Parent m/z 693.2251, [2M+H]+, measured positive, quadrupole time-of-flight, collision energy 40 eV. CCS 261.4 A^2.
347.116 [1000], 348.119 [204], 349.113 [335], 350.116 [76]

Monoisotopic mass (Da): 346.1084. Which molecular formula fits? C18H19ClN2O3. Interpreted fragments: 347.116 C18H20ClN2O3+.
